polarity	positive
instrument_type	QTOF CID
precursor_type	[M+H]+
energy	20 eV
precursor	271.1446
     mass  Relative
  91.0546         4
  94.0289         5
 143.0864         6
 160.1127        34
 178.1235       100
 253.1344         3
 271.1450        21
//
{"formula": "C16H18N2O2", "groups": "amide, alcohol, benzene ring, pyrrolidine", "smiles": "O=C(c1ccc[nH]1)N1CCC(CO)(c2ccccc2)C1"}
